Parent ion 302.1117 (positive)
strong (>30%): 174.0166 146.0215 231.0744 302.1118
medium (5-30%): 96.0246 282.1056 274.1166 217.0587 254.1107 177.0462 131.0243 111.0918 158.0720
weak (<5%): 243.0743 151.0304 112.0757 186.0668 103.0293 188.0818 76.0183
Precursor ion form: [M+H]+. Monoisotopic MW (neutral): 301.1038. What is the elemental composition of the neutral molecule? C13H14F3N3O2. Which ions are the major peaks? 282.1056 C13H14F2N3O2+, 274.1166 C12H15F3N3O+, 231.0744 C10H10F3N2O+, 174.0166 C7H3F3NO+, 146.0215 C6H3F3N+. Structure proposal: CC1C(=O)N(C)CCN1C(=O)c1cccnc1C(F)(F)F. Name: 1,3-dimethyl-4-[2-(trifluoromethyl)pyridine-3-carbonyl]piperazin-2-one. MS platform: Bruker timsTOF Pro 2. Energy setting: stepped 20/40/60 eV. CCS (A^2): 160.9.
